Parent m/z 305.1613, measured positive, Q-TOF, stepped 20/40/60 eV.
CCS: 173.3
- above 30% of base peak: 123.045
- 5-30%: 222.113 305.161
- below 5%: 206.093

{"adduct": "[M+H]+", "formula": "C15H20N4O3", "fragments": "222.113 C12H16NO3+; 123.045 C7H7O2+", "smiles": "COC1CC(c2nncn2C)N(C(=O)c2oc(C)cc2C)C1"}
